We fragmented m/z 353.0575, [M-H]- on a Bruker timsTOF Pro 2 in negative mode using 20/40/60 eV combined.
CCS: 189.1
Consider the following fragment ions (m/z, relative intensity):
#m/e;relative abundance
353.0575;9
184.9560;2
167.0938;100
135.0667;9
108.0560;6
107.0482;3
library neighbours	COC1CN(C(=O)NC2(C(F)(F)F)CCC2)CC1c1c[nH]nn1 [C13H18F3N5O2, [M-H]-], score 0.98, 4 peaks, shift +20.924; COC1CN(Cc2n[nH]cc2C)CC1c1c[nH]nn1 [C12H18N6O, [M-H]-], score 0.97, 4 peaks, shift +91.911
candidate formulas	C15H16Cl2N4O2 (-0.7 ppm), C10H19Cl2F3N4S (-3.3 ppm), C12H22Cl2F2O3S (+3.7 ppm), C12H15N6O3PS (-4.6 ppm), C19H7FN6O (-5.0 ppm); 141 CHNOPSFCl formulas within 10 ppm
formula	C15H16Cl2N4O2
smiles	COC1CN(C(=O)Cc2cccc(Cl)c2Cl)CC1c1c[nH]nn1
